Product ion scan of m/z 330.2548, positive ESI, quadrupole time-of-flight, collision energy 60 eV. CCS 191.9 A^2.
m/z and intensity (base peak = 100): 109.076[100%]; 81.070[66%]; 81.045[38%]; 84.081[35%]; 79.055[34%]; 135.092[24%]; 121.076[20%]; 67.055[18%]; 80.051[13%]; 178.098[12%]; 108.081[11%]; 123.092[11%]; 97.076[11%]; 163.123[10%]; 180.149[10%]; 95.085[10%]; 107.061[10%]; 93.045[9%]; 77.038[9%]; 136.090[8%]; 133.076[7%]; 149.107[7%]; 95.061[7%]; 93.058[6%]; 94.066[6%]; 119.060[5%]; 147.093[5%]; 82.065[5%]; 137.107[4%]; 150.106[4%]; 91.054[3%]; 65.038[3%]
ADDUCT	[M+H]+
FORMULA	C20H31N3O
PRECURSOR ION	C20H32N3O+
FRAGMENTS	109.076 C6H9N2+, 81.070 C6H9+, 81.045 C4H5N2+
DIAGNOSTIC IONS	84.081 = tetrahydropyridinium (piperidine type)
NAME	4-(1-ethyl-1H-pyrazol-4-yl)-1-{spiro[3.5]nonane-7-carbonyl}piperidine
SMILES	CCn1cc(C2CCN(C(=O)C3CCC4(CCC4)CC3)CC2)cn1
